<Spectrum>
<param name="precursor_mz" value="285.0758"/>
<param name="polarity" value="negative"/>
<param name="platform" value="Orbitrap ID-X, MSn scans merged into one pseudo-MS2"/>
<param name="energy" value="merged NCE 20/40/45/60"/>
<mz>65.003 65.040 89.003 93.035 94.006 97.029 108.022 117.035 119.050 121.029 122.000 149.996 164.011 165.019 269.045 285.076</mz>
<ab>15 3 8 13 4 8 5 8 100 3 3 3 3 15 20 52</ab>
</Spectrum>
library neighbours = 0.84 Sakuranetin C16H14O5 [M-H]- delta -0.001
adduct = [M-H]-
neutral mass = 286.0841
candidate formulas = C10H15N4O4P (-0.1 ppm), C8H18N2O7S (-1.4 ppm), C6H16Cl2N8O (+2.3 ppm), C16H14O5 (-3.7 ppm), C7H16FN4O5P (-4.0 ppm); 21 CHNOPSFCl formulas within 5 ppm
formula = C16H14O5
fragments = 269.045 C15H9O5-, 165.019 C8H5O4-, 119.050 C8H7O-, 97.029 C5H5O2-, 93.035 C6H5O-
rdbe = 10
np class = Shikimates and Phenylpropanoids > Flavonoids > Chalcones
smiles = COc1cc(O)cc(O)c1C(=O)C=Cc1ccc(O)cc1
name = Helichrysetin
